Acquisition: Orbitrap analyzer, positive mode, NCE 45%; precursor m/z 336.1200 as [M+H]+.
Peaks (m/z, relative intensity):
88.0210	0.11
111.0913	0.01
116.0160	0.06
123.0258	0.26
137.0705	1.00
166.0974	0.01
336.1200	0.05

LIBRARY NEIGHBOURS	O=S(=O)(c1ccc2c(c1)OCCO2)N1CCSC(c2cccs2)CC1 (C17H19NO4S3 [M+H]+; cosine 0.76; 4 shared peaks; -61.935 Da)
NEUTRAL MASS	335.1126
CANDIDATE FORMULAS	C16H21N3OS2 (+0.4 ppm), C8H23ClFN7S2 (-0.5 ppm), C8H23ClN5O5P (+0.6 ppm), C12H24ClF2NO3S (-1.9 ppm), C9H18FN9S2 (+5.0 ppm); 36 CHNOPSFCl formulas within 5 ppm
FORMULA	C16H21N3OS2
FRAGMENTS	137.0705 C7H9N2O+; 123.0258 C7H7S+; 88.0210 C3H6NS+
SMILES	Cc1nn(C)c(C)c1C(=O)N1CCSC(c2cccs2)CC1
